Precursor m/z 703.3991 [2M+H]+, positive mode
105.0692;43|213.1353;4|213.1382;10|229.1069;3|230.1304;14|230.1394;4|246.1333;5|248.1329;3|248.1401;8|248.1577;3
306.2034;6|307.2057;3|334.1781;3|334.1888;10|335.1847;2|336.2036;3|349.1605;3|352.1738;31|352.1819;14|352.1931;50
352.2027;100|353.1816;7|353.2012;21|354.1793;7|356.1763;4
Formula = C21H25N3O2
Fragments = 352.2027 C21H26N3O2+, 248.1401 C13H18N3O2+, 230.1304 C13H16N3O+, 213.1382 C14H17N2+, 105.0692 C8H9+
Groups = amide, lactam, benzene ring, pyridine
Smiles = C(c1ccccn1)N(Cc1ccccc1C)C(=O)C1CCCCC(=O)N1
Instrument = Bruker timsTOF Pro 2
Collision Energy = 40 eV
Ccs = 269.3
